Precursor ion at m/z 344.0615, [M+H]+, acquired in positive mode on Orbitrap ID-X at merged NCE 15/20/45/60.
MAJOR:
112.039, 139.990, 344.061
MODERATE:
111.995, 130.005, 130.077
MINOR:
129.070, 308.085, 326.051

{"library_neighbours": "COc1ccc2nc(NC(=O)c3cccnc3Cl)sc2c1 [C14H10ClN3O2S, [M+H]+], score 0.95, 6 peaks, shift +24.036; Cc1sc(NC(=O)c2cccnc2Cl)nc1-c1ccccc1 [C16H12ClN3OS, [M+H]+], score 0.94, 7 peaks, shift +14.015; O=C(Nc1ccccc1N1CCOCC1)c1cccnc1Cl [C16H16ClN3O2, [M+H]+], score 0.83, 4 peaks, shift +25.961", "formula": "C17H14ClN3OS", "fragments": "326.051 C17H13ClN3S+, 139.990 C6H3ClNO+, 111.995 C5H3ClN+", "smiles": "Cc1ccc(-c2csc(NC(=O)c3cccnc3Cl)n2)c(C)c1"}
